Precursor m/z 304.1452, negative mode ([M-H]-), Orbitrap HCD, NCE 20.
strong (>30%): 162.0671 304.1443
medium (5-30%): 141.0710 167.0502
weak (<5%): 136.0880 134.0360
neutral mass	305.1528
formula	C19H19N3O
rdbe	12
smiles	C1CC(c2cc(NC(=O)Cc3ccc4ccccc4c3)n[nH]2)C1
name	CDK5 inhibitor 20-223
